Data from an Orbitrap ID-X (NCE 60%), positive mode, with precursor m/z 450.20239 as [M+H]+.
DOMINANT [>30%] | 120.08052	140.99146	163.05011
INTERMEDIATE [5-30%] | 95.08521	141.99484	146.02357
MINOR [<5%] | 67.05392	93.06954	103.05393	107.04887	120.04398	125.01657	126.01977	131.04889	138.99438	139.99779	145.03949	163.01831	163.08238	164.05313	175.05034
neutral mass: 449.1951
precursor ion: C25H28N3O5+
fragments: 163.05011 C8H7N2O2+; 146.02357 C8H4NO2+; 120.08052 C8H10N+; 95.08521 C7H11+
diagnostic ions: 120.08052 = phenylalanine immonium
formula: C25H27N3O5
rdbe: 14
groups: carboxylic acid, amide, benzene ring, pyrimidine
smiles: [nH]1c(=O)n(CC2CCC(C(=O)NC(Cc3ccccc3)C(=O)O)CC2)c(=O)c2ccccc12
